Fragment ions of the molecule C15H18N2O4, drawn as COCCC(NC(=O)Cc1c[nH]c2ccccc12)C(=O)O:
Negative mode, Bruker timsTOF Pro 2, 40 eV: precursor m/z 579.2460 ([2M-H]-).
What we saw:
peakList:
- {mz: 289.1204, rel_int: 100}
- {mz: 156.0441, rel_int: 8}
- {mz: 132.0663, rel_int: 94}
- {mz: 100.0420, rel_int: 5}
CCS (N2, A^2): 230.7
